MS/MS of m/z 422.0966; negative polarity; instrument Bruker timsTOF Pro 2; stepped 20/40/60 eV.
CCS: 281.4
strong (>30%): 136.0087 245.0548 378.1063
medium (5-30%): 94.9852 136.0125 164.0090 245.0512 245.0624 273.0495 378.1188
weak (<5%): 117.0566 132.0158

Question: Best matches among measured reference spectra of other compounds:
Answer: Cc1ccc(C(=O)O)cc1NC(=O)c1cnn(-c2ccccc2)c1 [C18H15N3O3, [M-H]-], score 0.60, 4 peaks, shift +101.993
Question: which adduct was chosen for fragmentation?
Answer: [M-H]-
Question: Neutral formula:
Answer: C22H18FN3O3S
Question: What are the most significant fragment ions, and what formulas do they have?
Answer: 378.1063 C21H17FN3OS-, 245.0548 C13H10FN2S-
Question: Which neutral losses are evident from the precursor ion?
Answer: CO2 (carbon dioxide) to 378.1063
Question: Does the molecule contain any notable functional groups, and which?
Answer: carboxylic acid, amide, benzene ring, thiophene, pyrazole, aryl fluoride
Question: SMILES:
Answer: Cc1nn(Cc2ccc(F)cc2)c2sc(C(=O)NC(C(=O)O)c3ccccc3)cc12
